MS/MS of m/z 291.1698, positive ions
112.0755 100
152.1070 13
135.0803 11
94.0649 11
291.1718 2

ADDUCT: [M+H]+
NEUTRAL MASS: 290.1630
FORMULA: C16H22N2O3
FRAGMENTS: 152.1070 C9H14NO+; 135.0803 C9H11O+; 112.0755 C6H10NO+
SMILES: C1C(C(=O)NCCc2cccc(OC)c2)NC2CCOC12
INSTRUMENT: Orbitrap ID-X
COLLISION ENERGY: NCE 30%
